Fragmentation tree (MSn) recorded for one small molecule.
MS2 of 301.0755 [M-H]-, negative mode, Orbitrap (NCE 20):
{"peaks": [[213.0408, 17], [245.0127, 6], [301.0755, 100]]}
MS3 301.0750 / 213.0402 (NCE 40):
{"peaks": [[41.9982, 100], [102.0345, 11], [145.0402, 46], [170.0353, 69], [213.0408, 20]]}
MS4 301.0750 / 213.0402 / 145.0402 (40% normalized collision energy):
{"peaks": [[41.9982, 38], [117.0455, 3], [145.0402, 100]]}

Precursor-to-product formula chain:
C14H13N4O2S-, minus C4H8S gives C10H5N4O2-
formula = C14H14N4O2S
smiles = CCCCSc1nc(=O)c2nc3ccccc3c(=O)n2[nH]1
